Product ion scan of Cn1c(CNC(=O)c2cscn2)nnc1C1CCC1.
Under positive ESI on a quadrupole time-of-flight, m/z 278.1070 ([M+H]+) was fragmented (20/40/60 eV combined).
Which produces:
68.050:12 83.990:5[C3H2NS+] 110.072:10[C5H8N3+] 111.985:34[C4H2NOS+] 122.072:71[C6H8N3+] 138.102:3[C7H12N3+] 150.103:27[C8H12N3+] 165.078:6[C7H9N4O+] 250.076:18[C10H12N5OS+] 278.108:100[C12H16N5OS+]
Ion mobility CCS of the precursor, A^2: 164.0
